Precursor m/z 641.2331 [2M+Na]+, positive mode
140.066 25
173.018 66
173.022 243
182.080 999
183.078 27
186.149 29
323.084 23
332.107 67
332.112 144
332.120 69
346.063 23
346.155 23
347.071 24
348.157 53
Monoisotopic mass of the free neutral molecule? 309.1212
State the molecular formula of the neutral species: C15H19NO6
Label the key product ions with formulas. 182.080 C7H13NNaO3+, 173.022 C8H6NaO3+
Any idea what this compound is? 1-(morpholin-4-yl)-1-oxopropan-2-yl 2-hydroxy-4-methoxybenzoate
Elucidated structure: COc1ccc(C(=O)OC(C)C(=O)N2CCOCC2)c(O)c1
Which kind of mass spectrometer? Bruker timsTOF Pro 2
Collision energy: 40 eV
CCS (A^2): 243.2
